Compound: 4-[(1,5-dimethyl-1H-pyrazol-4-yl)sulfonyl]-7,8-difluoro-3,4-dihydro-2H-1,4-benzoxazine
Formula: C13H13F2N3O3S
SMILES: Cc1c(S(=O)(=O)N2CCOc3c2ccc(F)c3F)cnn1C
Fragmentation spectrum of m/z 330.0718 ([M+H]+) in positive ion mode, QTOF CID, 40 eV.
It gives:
mz,intensity,formula
95.0610,22,
96.0690,100,C5H8N2+
97.0768,60,C5H9N2+
122.0411,3,
142.0472,5,C7H6F2N+
143.0283,7,
144.0355,6,
150.0355,3,C8H5FNO+
156.0265,17,C7H4F2NO+
159.0227,2,
161.0387,64,
170.0417,6,C8H6F2NO+
171.0499,35,
CCS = 168.3
